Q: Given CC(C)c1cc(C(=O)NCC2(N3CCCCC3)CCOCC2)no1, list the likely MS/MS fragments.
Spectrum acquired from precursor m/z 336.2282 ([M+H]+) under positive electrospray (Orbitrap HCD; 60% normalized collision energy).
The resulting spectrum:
m=41.0385 h=6.6 C3H5+
m=67.0538 h=8.1 C5H7+
m=69.0695 h=15.9 C5H9+
m=79.0539 h=9.5 C6H7+
m=86.0960 h=100.0 C5H12N+
m=97.0644 h=52.6 C6H9O+
m=156.0651 h=34.1
